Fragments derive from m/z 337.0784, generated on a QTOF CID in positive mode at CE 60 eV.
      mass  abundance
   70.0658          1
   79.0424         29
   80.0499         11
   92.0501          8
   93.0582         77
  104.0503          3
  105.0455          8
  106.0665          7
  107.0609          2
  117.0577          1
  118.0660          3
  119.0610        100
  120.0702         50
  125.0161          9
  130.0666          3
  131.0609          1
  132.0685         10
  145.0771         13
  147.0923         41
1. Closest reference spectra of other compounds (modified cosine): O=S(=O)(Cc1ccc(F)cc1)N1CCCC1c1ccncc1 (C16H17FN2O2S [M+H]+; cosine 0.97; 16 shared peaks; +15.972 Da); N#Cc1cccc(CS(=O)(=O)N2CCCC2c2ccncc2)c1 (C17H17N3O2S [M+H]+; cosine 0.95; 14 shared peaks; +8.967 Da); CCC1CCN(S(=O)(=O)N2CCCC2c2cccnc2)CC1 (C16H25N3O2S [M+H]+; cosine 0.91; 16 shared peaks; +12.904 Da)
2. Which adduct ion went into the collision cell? [M+H]+
3. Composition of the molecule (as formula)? C16H17ClN2O2S
4. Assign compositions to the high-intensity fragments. 147.0923 C9H11N2+, 119.0610 C7H7N2+, 93.0582 C6H7N+, 80.0499 C5H6N+, 79.0424 C5H5N+
5. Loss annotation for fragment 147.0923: C7H7ClO2S
6. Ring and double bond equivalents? 9
7. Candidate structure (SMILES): O=S(=O)(Cc1cccc(Cl)c1)N1CCCC1c1ccncc1
8. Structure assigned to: 4-{1-[(3-chlorophenyl)methanesulfonyl]pyrrolidin-2-yl}pyridine
